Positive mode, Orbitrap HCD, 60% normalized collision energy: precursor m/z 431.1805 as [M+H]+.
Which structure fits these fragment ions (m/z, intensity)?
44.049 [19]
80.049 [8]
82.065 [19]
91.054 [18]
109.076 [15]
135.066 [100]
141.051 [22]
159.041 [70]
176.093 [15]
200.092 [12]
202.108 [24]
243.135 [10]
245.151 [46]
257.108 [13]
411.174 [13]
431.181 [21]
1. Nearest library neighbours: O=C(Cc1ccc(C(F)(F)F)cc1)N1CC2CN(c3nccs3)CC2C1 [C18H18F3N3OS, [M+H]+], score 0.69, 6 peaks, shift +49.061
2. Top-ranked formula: C21H21F3N6O
3. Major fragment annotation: 245.151 C12H17N6+, 202.108 C10H12N5+, 141.051 C8H7F2+, 135.066 C6H7N4+, 44.049 C2H6N+
4. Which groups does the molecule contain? amide; benzene ring; pyrrolidine; trifluoromethyl
5. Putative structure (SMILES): Cc1nnc2ccc(N3CC4CN(C(=O)Cc5cccc(C(F)(F)F)c5)CC4C3)nn12
